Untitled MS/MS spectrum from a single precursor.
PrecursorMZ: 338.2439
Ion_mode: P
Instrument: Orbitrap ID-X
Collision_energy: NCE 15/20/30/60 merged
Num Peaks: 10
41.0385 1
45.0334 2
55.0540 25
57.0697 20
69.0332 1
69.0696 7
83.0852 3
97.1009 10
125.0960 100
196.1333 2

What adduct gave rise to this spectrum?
[M+H]+
Top-ranked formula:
C18H31N3O3
Putative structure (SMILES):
CC(C)COC(C)c1noc(CN(C)C(=O)C2C(C)(C)C2(C)C)n1
